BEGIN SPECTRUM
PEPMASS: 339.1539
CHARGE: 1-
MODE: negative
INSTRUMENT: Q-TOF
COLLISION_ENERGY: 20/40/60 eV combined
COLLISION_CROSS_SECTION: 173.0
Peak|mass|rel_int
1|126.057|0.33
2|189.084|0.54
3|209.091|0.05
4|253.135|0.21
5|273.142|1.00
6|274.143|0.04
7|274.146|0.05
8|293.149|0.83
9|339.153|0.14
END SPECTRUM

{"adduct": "[M+HCOO]-", "neutral_losses": "CH2O2 (formic acid from the adduct) to 293.149", "formula": "C13H21F3N2O2", "groups": "alcohol; urea; trifluoromethyl", "smiles": "CC1(O)CC(NC(=O)NC(C2CCCC2)C(F)(F)F)C1"}
